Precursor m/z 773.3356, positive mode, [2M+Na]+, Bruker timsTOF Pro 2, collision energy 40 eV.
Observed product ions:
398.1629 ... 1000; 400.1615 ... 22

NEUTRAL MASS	375.1729
FORMULA	C18H25N5O2S
